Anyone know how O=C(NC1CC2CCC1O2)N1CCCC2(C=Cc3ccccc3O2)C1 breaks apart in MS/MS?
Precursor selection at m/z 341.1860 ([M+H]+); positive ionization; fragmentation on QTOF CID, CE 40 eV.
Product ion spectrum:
Major at m/z 200.107 [C13H14NO+], 202.123 [C13H16NO+], 228.102 [C14H14NO2+].
Moderate at m/z 109.089 [C7H11N+], 131.050 [C9H7O+], 157.065 [C11H9O+], 172.076 [C11H10NO+], 173.097 [C12H13O+].
